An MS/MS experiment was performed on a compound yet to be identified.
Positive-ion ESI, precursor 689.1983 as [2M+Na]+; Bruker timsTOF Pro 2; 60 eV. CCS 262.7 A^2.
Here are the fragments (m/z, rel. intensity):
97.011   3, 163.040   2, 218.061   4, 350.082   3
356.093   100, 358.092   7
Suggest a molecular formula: C17H19NO4S. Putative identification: N-(2-methoxyethyl)-N-[(thiophen-2-yl)methyl]-2,3-dihydro-1,4-benzodioxine-6-carboxamide. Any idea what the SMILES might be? C(CN(Cc1cccs1)C(=O)c1ccc2c(c1)OCCO2)OC.
